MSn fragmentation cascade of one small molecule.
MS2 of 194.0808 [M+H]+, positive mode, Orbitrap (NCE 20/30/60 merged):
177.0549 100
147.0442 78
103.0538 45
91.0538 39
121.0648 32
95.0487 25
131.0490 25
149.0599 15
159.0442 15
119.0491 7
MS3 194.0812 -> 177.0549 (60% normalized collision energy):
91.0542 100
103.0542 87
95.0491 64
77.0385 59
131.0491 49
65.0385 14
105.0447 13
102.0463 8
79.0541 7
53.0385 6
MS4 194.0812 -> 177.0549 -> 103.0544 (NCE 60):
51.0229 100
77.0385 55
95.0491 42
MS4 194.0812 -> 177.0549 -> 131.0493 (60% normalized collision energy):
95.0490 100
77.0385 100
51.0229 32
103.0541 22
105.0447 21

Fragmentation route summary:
C10H12NO3+ -(H3N)-> C10H9O3+ -(C2H2O3)-> C8H7+
C10H12NO3+ -(H3N)-> C10H9O3+ -(CH2O2)-> C9H7O+
{"formula": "C10H11NO3", "smiles": "NC1(C(=O)O)CCOc2ccccc21"}
